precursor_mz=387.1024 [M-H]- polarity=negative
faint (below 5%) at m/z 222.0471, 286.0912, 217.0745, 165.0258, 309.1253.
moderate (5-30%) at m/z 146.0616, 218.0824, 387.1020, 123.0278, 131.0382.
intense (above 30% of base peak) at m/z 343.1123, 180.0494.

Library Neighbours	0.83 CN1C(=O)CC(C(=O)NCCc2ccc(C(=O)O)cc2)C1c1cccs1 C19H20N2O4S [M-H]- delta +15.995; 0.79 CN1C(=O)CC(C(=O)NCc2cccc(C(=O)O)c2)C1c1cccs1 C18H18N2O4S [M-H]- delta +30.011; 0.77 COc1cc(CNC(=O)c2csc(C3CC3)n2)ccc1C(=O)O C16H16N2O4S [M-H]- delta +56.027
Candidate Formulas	C14H19Cl2FN8 (+0.8 ppm), C19H20N2O5S (+1.0 ppm), C13H22F2N2O7S (-4.9 ppm), C10H19F2N6O6P (+6.4 ppm), C16H24N2O5S2 (-7.7 ppm); 163 CHNOPSFCl formulas within 10 ppm
Formula	C19H20N2O5S
Precursor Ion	C19H19N2O5S-
Fragments	343.1123 C18H19N2O3S-; 218.0824 C12H12NO3-; 180.0494 C9H10NOS-; 146.0616 C9H8NO-; 131.0382 C8H5NO-; 123.0278 C7H7S-
Smiles	COc1ccc(CNC(=O)C2CC(=O)N(C)C2c2cccs2)cc1C(=O)O
Instrument	Bruker timsTOF Pro 2
Collision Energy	20/40/60 eV combined
Ccs	189.2
